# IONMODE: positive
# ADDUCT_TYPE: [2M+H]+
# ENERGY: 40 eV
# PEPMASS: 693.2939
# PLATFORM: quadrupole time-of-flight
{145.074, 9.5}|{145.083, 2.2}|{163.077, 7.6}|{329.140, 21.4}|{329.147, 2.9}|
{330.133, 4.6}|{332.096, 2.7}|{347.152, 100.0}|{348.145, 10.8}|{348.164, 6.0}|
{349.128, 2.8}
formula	C20H18N4O2
smiles	Cc1[nH]c(=O)c(C#N)c(C)c1CCC(=O)Nc1cccc2cccnc12
